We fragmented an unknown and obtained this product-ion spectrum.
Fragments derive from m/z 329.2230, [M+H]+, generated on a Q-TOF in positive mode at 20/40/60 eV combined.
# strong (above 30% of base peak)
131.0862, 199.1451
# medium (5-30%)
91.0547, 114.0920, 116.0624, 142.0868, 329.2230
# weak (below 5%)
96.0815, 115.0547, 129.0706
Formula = C20H28N2O2
Smiles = O=C(NC1CC1)C(O)C1CCN(C2CCCc3ccccc32)CC1
